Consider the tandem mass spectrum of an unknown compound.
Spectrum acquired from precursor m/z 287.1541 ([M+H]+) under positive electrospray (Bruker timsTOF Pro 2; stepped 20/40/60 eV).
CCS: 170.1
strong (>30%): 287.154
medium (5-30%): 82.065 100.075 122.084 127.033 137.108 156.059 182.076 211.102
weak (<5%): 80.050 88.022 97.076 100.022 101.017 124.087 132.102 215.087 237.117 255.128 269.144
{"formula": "C12H22N4O2S", "groups": "alcohol, methoxy, tertiary amine, aniline nitrogen, piperazine", "smiles": "CCc1nsc(N2CCN(CC(O)COC)CC2)n1", "name": "1-[4-(3-ethyl-1,2,4-thiadiazol-5-yl)piperazin-1-yl]-3-methoxypropan-2-ol"}
